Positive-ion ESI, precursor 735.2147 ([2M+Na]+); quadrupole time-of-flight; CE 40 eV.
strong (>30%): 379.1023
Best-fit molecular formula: C17H16N4O5
